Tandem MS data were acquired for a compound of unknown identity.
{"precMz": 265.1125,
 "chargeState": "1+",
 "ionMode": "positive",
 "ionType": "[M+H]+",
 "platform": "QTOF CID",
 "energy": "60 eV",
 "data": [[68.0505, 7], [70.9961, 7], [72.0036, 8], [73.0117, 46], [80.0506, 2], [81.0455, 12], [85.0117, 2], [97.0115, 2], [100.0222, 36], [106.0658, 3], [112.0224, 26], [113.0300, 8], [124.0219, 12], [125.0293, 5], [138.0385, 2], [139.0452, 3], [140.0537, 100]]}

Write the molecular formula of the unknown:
C12H16N4OS
Groups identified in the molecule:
amide, pyrazole, thiazole
Inferred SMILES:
C(=O)(Cn1cccn1)NC(C)(C)c1nc(C)cs1
